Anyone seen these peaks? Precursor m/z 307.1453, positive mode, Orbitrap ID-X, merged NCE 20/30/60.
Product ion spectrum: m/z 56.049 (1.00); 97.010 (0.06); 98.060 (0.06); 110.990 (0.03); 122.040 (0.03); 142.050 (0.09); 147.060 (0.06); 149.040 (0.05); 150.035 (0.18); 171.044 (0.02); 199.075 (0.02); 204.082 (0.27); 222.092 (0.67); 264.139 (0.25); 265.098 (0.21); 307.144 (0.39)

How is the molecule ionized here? [M+H]+
MolecularFormula: C16H19FN2O3
What's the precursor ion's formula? C16H20FN2O3+
Calc. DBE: 8
Propose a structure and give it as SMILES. CC1=C(C(=O)OC(C)C)C(c2ccccc2F)NC(=O)N1C
